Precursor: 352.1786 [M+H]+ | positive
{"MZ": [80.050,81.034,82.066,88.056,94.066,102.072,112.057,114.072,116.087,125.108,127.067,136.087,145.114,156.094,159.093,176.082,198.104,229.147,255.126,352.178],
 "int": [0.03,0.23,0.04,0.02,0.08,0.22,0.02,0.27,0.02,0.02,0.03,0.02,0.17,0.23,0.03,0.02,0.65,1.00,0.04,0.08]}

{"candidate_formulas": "C18H26ClN3O2 (-0.1 ppm), C17H26N3O3P (+0.4 ppm), C16H22FN5O3 (+1.9 ppm), C14H24F3N5S (+2.5 ppm), C11H25N7O4S (+7.0 ppm); 40 CHNOPSFCl formulas within 10 ppm", "formula": "C16H22FN5O3", "fragments": "229.147 C10H18FN4O+; 198.104 C9H13FN3O+; 114.072 C6H9FN+", "smiles": "Cc1nc(CN2CC(F)CC2CN(C)C(=O)NCc2ccco2)no1", "instrument": "Bruker timsTOF Pro 2", "collision_energy": "stepped 20/40/60 eV", "ccs": "181.2"}
